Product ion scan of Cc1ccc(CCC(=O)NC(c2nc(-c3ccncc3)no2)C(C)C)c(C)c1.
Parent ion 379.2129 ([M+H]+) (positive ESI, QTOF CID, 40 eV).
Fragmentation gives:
70.0662(9) [C4H8N+] 72.0819(7) [C4H10N+] 91.0550(3) [C7H7+] 98.0607(2) [C5H8NO+] 105.0455(92) [C6H5N2+] 115.0871(4) 119.0862(100) [C9H11+] 120.0562(4) [C6H6N3+] 121.0404(22) [C6H5N2O+] 133.1020(11) [C10H13+] 148.0513(36) [C7H6N3O+] 175.0624(5) [C8H7N4O+] 176.0701(7) 219.1244(2) [C11H15N4O+] 379.2138(18) [C22H27N4O2+]
Collision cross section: 199.2
